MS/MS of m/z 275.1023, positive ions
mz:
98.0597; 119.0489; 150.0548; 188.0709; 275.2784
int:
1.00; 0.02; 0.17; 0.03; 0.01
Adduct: [M+H]+
Candidate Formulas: C14H14N2O4 (-1.2 ppm), C9H14F4N2O3 (+3.5 ppm), C7H20ClN4O3P (-4.1 ppm); 13 CHNOPSFCl formulas within 5 ppm
Formula: C14H14N2O4
Fragments: 150.0548 C8H8NO2+, 98.0597 C5H8NO+
Smiles: c1c(O)ccc2c1C(=O)N(C1CCC(=O)N(C)C1=O)C2
Instrument: Orbitrap ID-X
Collision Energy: NCE 30
